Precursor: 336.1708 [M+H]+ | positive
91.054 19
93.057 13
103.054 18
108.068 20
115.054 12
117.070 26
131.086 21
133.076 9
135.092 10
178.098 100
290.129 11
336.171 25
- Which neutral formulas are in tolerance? C20H21N3O2 (+0.4 ppm), C15H24F3N3S (-2.3 ppm), C9H24ClF2N7O2 (-3.8 ppm); 18 CHNOPSFCl formulas within 5 ppm
- Formula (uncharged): C20H21N3O2
- Which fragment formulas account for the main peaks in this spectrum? 178.098 C9H12N3O+, 131.086 C10H11+, 117.070 C9H9+, 108.068 C6H8N2+, 91.054 C7H7+
- Determine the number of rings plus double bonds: 12
- Tentative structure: C1(C(=O)Nc2cccc(N3CCNC3=O)c2)(c2ccccc2)CCC1
- Instrument: Orbitrap ID-X, MSn scans merged into one pseudo-MS2
- Collision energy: merged NCE 20/30/40/60
